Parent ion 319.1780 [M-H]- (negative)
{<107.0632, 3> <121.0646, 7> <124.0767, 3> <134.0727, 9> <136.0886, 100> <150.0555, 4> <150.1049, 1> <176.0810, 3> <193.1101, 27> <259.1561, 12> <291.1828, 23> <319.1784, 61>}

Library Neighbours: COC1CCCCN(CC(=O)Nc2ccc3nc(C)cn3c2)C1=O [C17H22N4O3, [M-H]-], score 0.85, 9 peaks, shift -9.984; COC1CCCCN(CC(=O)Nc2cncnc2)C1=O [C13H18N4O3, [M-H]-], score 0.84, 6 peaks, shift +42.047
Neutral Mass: 320.1848
Formula: C16H24N4O3
Neutral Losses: CO (carbon monoxide) to 291.1828
Name: 2-(3-methoxy-2-oxoazepan-1-yl)-N-{2-methyl-2H,4H,5H,6H-cyclopenta[c]pyrazol-3-yl}acetamide
Smiles: COC1CCCCN(CC(=O)Nc2c3c(nn2C)CCC3)C1=O
Instrument: Bruker timsTOF Pro 2
Collision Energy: 40 eV
Ccs: 183.9
